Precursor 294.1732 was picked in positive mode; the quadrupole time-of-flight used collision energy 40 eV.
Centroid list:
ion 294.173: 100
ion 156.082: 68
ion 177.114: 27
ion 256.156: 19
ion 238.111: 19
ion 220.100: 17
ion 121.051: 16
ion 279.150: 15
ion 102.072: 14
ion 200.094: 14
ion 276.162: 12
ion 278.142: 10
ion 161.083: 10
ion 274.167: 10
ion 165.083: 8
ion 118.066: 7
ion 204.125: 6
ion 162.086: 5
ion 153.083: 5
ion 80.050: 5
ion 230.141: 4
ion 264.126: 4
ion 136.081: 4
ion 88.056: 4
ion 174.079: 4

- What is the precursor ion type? [M+H]+
- m/z 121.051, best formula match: C5H5N4+
- Empirical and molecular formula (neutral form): C14H20FN5O
- Groups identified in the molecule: alcohol, aniline nitrogen, pyrrolidine
- Compound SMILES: CC(C)(C)c1nnc2ccc(N3CC(F)CC3CO)nn12
